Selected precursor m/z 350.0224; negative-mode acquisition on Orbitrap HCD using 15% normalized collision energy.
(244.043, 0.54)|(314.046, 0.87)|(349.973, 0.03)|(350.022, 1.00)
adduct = [M+Cl]-
neutral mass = 315.0541
formula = C14H12F3NO2S
groups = amide, alcohol, benzene ring, thiophene, trifluoromethyl
smiles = c1ccc(C(O)(CNC(=O)c2ccsc2)C(F)(F)F)cc1
